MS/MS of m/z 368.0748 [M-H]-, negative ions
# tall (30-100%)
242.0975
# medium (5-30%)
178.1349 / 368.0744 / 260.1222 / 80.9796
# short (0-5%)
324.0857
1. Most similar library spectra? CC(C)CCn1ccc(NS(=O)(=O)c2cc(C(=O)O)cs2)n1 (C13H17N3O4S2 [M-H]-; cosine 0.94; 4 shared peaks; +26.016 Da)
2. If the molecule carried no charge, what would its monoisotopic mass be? 369.0817
3. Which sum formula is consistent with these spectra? C15H19N3O4S2
4. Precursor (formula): C15H18N3O4S2-
5. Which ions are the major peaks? 242.0975 C10H16N3O2S-; 178.1349 C10H16N3-; 80.9796 C4HS-
6. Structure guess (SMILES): CC(C)Cn1ncc(NS(=O)(=O)c2cc(C(=O)O)cs2)c1C1CC1
7. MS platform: Bruker timsTOF Pro 2
8. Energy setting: 20 eV
9. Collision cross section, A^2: 188.0
